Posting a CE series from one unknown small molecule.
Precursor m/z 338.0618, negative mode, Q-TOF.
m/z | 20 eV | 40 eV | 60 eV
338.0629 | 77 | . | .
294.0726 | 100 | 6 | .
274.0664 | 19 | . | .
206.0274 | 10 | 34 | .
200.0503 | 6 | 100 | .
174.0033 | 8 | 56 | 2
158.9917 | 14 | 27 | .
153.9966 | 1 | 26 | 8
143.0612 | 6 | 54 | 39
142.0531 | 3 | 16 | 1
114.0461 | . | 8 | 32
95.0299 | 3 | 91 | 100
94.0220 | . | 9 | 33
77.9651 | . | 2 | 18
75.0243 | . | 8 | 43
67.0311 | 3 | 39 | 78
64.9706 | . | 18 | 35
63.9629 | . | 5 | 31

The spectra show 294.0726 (C13H13FN3O2S-) as the strongest signal at low energy, with 95.0299 (C6H4F-) taking its place at high energy.
Adduct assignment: [M-H]-. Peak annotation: 294.0726 C13H13FN3O2S-, 206.0274 C10H8NO2S-, 200.0503 C7H10N3O2S-, 174.0033 C6H5FNO2S-, 158.9917 C6H4FO2S-, 153.9966 C6H4NO2S-, 95.0299 C6H4F-, 94.0220 C6H3F-. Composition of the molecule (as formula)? C14H14FN3O4S. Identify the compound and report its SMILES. O=C(O)c1ccc(F)c(S(=O)(=O)N2CCC(n3cccn3)C2)c1. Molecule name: 4-fluoro-3-{[3-(1H-pyrazol-1-yl)pyrrolidin-1-yl]sulfonyl}benzoic acid.
